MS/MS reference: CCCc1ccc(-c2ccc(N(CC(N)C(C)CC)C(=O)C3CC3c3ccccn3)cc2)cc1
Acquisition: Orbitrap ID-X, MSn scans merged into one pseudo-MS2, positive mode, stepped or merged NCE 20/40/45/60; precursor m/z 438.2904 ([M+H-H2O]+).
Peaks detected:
224.1436 (999, C16H18N+), 195.1041 (831), 167.0855 (523, C13H11+), 166.0777 (461, C13H10+), 165.0699 (399, C13H9+), 153.0697 (165, C12H9+)
